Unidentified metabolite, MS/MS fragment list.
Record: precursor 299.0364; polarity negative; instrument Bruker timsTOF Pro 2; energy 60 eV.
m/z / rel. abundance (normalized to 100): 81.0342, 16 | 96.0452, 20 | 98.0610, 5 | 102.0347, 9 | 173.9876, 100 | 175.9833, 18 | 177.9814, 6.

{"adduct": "[M-H]-", "neutral_mass": "300.0432", "precursor_ion": "C13H13Cl2N2O2-", "fragments": "173.9876 C7H6Cl2N-, 96.0452 C5H6NO-, 81.0342 C5H5O-", "formula": "C13H14Cl2N2O2", "rdbe": "7", "groups": "amide; lactam; benzene ring; aryl chloride", "smiles": "C1(C(=O)Nc2cc(Cl)c(C)c(Cl)c2)CCCC(=O)N1", "name": "N-(3,5-dichloro-4-methylphenyl)-6-oxopiperidine-2-carboxamide"}
